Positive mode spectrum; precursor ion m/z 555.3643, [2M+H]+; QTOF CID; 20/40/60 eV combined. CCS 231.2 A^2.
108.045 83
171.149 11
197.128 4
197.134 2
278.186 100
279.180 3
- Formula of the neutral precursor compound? C15H23N3O2
- Major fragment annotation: 278.186 C15H24N3O2+, 197.128 C10H17N2O2+, 171.149 C9H19N2O+, 108.045 C6H6NO+
- Key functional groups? amide; lactam
- Give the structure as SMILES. O=C1CCC(NC(=O)c2[nH]ccc2C)C(C(C)(C)C)N1
